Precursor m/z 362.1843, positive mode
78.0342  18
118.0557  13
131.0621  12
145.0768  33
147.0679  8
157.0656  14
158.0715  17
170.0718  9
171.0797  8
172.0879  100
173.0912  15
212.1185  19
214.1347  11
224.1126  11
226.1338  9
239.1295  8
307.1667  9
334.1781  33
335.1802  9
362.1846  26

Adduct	[M+H]+
Neutral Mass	361.1763
Formula	C18H19N9
Fragments	212.1185 C13H14N3+; 172.0879 C10H10N3+; 145.0768 C9H9N2+
Rdbe	14
Smiles	CC1(C)Cc2c(cnn2-c2ccccn2)CN(c2nccn3nnnc23)C1
Instrument	Bruker timsTOF Pro 2
Collision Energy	20/40/60 eV combined
Ccs	183.9
